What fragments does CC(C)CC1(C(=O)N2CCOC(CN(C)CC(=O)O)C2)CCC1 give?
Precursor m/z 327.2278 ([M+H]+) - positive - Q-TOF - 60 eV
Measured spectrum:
67.055	14
69.070	100
70.066	5
74.061	6
93.071	3
100.078	3
102.056	4
108.082	4
116.071	2
128.070	5
CCS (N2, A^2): 176.3
